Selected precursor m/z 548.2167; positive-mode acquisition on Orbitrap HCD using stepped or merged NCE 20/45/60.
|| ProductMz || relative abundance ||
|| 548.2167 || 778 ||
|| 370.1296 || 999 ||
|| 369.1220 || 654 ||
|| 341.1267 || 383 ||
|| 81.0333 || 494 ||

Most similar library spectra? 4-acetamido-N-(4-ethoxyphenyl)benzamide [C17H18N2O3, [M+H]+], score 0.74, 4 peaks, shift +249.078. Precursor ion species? [M+Na]+. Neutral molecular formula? C31H31N3O5. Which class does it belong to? Benzodiazines. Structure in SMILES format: c1(OC)ccc(C2Nc3ccccc3C(=O)N2Cc2ccco2)cc1COc1c(C)cc(NC(C)=O)cc1C.
